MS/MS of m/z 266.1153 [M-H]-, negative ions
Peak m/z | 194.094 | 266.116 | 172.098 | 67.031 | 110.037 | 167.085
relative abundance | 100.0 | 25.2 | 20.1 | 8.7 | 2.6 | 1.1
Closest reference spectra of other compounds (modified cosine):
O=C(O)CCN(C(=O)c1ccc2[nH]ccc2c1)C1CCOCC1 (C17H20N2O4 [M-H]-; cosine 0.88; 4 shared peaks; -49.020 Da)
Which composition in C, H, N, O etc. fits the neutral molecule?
C12H17N3O4
Annotated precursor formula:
C12H16N3O4-
In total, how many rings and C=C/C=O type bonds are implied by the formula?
6
Which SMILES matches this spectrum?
O=C(O)CCN(CC1CCCO1)C(=O)c1cn[nH]c1
MS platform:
Bruker timsTOF Pro 2
Collision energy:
20/40/60 eV combined
Collision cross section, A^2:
165.3
